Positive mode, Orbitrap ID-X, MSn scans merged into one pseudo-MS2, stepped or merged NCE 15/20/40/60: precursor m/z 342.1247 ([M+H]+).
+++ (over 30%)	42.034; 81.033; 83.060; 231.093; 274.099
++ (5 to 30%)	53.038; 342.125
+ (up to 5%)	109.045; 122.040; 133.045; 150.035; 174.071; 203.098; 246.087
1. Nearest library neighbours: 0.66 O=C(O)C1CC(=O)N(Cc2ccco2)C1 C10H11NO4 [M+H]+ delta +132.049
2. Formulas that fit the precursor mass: C18H16FN3O3 (-0.4 ppm), C20H20ClNO2 (-2.4 ppm), C12H17FN7O2P (+2.6 ppm), C13H19N5O4S (+4.8 ppm); 33 CHNOPSFCl formulas within 5 ppm
3. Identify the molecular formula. C18H16FN3O3
4. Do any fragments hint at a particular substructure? 109.045 = fluorobenzyl
5. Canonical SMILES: CN1C(=O)NC(c2ccc(F)cc2)C2=C1CN(Cc1ccco1)C2=O
